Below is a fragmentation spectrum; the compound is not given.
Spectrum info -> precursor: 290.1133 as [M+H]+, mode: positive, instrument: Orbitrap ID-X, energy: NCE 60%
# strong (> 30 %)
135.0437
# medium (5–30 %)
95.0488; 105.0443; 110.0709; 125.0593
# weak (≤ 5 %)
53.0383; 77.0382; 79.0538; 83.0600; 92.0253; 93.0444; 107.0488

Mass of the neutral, [M+H]+ basis: 290.1133 - 1.0073 = 289.1060 Da
14 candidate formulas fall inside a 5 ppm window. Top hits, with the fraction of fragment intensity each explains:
C14H15N3O4 -0.8 ppm, 100%
C9H16ClN7O2 +2.2 ppm, 100%
C8H16N7O3P +2.8 ppm, 100%
C11H16FN3O5 -4.8 ppm, 100%
Equal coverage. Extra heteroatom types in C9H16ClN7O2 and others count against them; C14H15N3O4 stands (-0.8 ppm, RDBE 9).
MS2 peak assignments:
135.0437 C8H7O2+, loss of C6H9N3O2; methylenedioxybenzyl or methoxybenzoyl
110.0709 C5H8N3+, loss of C9H8O4; histidine immonium
105.0443 C6H5N2+, loss of C8H11NO4
95.0488 C6H7O+, loss of C8H9N3O3
77.0382 C6H5+, loss of C8H11N3O4; phenyl
Pretty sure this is 3-(1H-imidazol-4-yl)-2-[(4-methoxyphenyl)formamido]propanoic acid, C14H15N3O4, SMILES COc1ccc(C(=O)NC(Cc2cnc[nH]2)C(=O)O)cc1.
Chemical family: Organic acids and derivatives > Carboxylic acids and derivatives > Amino acids, peptides, and analogues
